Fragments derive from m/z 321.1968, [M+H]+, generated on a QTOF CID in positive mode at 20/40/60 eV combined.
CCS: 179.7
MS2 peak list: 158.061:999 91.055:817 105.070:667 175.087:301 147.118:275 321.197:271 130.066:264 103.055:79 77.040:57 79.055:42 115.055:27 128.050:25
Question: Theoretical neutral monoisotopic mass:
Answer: 320.1889
Question: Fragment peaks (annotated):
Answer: 175.087 C10H11N2O+, 158.061 C10H8NO+, 147.118 C11H15+, 105.070 C8H9+, 91.055 C7H7+
Question: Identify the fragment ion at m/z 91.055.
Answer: C7H7+
Question: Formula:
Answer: C21H24N2O
Question: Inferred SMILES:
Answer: CC(C)(C)C(NCc1cc2ccccc2[nH]c1=O)c1ccccc1
